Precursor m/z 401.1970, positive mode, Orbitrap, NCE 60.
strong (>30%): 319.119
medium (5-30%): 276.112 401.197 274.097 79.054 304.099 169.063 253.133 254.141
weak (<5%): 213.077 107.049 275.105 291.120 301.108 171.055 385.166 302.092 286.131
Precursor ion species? [M+H]+
Formula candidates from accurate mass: C17H34Cl2N2O4 (+0.4 ppm), C24H24N4O2 (-0.5 ppm), C19H24F4N4O (+2.7 ppm), C19H27F3N4S (-2.8 ppm); 48 CHNOPSFCl formulas within 5 ppm
What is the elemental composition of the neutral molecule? C24H24N4O2
Give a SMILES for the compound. Cc1ccc(-n2[nH]c3c(cnc4ccc(C(=O)NC5CCCCC5)cc43)c2=O)cc1
